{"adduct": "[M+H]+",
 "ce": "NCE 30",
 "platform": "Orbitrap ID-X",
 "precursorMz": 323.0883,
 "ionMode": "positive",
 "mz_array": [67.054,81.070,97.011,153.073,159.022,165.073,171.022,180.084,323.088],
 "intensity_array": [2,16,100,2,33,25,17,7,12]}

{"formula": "C15H18N2O2S2", "smiles": "O=S(=O)(NCC1(c2ccsc2)CCCC1)c1cccnc1"}
